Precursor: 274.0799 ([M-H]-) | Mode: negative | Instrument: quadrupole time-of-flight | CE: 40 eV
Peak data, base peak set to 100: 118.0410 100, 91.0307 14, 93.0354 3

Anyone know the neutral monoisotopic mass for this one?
275.0870
What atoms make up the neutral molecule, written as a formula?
C14H11F2N3O
Annotated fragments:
118.0410 C6H4N3-
Output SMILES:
N#Cc1ccc(NCc2ccccc2OC(F)F)nc1
Can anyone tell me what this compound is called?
6-({[2-(difluoromethoxy)phenyl]methyl}amino)pyridine-3-carbonitrile
